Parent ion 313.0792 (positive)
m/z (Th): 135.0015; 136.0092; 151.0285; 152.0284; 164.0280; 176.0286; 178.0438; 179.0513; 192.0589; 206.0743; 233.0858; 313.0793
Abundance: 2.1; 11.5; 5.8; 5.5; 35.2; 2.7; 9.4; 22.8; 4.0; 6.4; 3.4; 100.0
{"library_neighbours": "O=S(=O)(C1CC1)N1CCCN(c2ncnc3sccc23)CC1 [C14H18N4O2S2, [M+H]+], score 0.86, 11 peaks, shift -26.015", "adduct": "[M+H]+", "formula": "C12H16N4O2S2", "smiles": "c1(N2CCCN(S(C)(=O)=O)CC2)ncnc2sccc12", "instrument": "Bruker timsTOF Pro 2", "collision_energy": "20/40/60 eV combined", "ccs": "161.2"}
